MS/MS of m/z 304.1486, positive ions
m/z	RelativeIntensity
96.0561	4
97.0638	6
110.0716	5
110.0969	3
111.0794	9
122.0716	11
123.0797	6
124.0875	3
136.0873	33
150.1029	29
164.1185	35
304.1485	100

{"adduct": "[M+H]+", "formula": "C16H21N3OS", "fragments": "164.1185 C9H14N3+, 150.1029 C8H12N3+, 136.0873 C7H10N3+", "smiles": "COc1ccccc1SCc1nnc2n1CCCCCC2", "instrument": "Bruker timsTOF Pro 2", "collision_energy": "20/40/60 eV combined", "ccs": "168.8"}
